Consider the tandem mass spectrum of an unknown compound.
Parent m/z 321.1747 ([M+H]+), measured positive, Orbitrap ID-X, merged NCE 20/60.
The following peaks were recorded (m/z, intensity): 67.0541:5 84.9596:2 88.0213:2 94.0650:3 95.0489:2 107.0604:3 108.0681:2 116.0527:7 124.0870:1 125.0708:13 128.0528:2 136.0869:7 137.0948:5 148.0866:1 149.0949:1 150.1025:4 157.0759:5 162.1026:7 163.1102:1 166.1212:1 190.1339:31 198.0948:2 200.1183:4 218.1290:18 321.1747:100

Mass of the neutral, [M+H]+ basis: 321.1747 - 1.0073 = 320.1674 Da
13 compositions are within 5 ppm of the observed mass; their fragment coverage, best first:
C16H24N4OS +1.1 ppm, 99%
C11H19F3N8 -3.3 ppm, 61%
C13H25FN4O2S -2.5 ppm, 47%
Fragment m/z 218.1290 (C12H16N3O+) is derivable from C16H24N4OS only; C11H19F3N8 lacks the atoms for it.
Preferred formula C16H24N4OS -- +1.1 ppm, RDBE 7, strongest fragment support.
Fragment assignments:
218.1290 C12H16N3O+, loss of C4H9NS
190.1339 C11H16N3+, loss of C5H9NOS
162.1026 C9H12N3+, loss of C7H13NOS
157.0759 C10H9N2+, loss of C6H16N2OS
137.0948 C7H11N3+, loss of C9H14NOS
136.0869 C7H10N3+, loss of C9H15NOS
125.0708 C6H9N2O+, loss of C10H16N2S
116.0527 C5H10NS+, loss of C11H15N3O
67.0541 C5H7+, loss of C11H18N4OS
Proposed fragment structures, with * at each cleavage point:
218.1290 *C(=O)C1CCCN(c2cc(C)nc(C)n2)C1
190.1339 *C1CCCN(c2cc(C)nc(C)n2)C1
Our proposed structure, Cc1cc(N2CCCC(C(=O)N3CCSCC3)C2)nc(C)n1, matches the formula C16H24N4OS.
